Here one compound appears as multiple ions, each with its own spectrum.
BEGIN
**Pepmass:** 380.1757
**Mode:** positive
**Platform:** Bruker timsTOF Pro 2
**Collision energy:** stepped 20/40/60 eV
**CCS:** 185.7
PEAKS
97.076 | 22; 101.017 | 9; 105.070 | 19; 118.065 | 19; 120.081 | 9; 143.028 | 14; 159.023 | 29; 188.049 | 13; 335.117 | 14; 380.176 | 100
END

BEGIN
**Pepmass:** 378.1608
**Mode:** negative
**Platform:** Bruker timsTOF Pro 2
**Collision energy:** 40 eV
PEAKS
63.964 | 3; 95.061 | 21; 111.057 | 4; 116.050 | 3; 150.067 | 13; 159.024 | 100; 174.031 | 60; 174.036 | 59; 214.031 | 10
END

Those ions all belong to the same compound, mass 379.1684 from 380.1757 as [M+H]+, 379.1681 from 378.1608 as [M-H]-.
Deduce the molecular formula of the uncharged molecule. C17H25N5O3S
What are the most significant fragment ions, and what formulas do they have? from the [M-H]- precursor, 95.061 C5H7N2-; 63.964 O2S-
Connectivity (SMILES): N(CC(=O)NCc1ccccc1CN(C)C)S(=O)(=O)c1cn(C)c(C)n1
